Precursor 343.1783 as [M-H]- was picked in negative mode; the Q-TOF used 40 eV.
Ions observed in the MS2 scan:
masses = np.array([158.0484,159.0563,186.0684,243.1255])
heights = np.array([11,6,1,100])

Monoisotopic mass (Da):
344.1848
Looking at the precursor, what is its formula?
C18H23N4O3-
Key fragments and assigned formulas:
243.1255 C13H15N4O-; 159.0563 C9H7N2O-; 158.0484 C9H6N2O-
Label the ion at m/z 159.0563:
C9H7N2O-
Which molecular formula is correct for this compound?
C18H24N4O3
Determine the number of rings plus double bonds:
9
Give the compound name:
tert-butyl 4-[(4-oxo-3,4-dihydroquinazolin-2-yl)methyl]piperazine-1-carboxylate
What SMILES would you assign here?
c1ccc2c(=O)[nH]c(CN3CCN(C(=O)OC(C)(C)C)CC3)nc2c1
